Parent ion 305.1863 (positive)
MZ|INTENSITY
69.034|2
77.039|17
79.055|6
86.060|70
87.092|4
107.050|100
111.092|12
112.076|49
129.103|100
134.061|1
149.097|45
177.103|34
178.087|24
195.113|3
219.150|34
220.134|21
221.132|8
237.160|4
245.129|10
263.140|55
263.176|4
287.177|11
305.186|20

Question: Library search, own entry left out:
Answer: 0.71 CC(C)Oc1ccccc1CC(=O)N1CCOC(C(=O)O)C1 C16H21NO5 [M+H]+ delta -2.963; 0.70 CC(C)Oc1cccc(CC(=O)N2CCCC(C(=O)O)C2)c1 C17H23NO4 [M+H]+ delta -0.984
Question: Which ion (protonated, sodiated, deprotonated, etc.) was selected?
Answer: [M+H]+
Question: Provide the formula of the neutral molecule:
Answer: C17H24N2O3
Question: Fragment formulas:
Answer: 263.140 C14H19N2O3+, 129.103 C6H13N2O+, 112.076 C6H10NO+, 107.050 C7H7O+, 86.060 C4H8NO+
Question: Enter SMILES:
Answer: CC(C)Oc1cccc(CC(=O)N2CCNC(=O)CC2C)c1
Question: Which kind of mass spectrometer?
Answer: Bruker timsTOF Pro 2
Question: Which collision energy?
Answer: stepped 20/40/60 eV
Question: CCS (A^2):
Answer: 173.2
